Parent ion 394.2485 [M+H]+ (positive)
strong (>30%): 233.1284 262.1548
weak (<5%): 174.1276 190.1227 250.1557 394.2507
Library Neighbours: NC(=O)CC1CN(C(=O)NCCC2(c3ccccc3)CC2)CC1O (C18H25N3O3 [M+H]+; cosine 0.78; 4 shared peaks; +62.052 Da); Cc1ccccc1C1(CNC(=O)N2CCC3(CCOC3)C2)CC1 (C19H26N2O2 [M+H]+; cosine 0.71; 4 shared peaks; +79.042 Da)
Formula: C24H31N3O2
Smiles: CC1(C)CN(C(=O)NCc2ccc(C(=O)N(CC)CC)cc2)C1c1ccccc1
Instrument: Orbitrap ID-X
Collision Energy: 20% (normalized)
